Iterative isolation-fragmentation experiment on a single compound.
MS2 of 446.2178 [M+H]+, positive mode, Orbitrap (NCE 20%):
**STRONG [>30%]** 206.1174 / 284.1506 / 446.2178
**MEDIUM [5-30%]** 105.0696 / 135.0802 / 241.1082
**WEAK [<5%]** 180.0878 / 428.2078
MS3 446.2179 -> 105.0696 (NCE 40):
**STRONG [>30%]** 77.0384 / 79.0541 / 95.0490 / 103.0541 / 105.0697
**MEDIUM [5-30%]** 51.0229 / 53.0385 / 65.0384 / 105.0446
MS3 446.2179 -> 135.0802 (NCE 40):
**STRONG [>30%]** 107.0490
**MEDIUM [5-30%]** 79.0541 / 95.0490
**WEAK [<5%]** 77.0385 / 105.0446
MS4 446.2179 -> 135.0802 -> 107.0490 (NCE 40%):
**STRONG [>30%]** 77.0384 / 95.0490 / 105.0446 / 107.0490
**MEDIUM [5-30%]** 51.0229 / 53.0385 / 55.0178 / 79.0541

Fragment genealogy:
C25H28N5O3+ -(C17H19N5O3)-> C8H9+
C25H28N5O3+ -(C16H17N5O2)-> C9H11O+ -(C2H4)-> C7H7O+
What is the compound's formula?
C25H27N5O3
Any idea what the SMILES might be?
CCOc1ccc(CC(=O)NCCn2ncc3c(=O)n(Cc4ccccc4C)cnc32)cc1
